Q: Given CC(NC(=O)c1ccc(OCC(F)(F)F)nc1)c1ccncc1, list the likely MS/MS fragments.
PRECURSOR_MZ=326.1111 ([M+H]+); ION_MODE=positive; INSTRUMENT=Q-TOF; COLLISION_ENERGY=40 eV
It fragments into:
80.050 109 C5H6N+
106.066 95 C7H8N+
107.061 265 C6H7N2+
121.076 36 C7H9N2+
122.084 46 C7H10N2+
176.032 91 C7H5F3NO+
204.027 999 C8H5F3NO2+
326.112 171 C15H15F3N3O2+
Collision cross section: 184.1
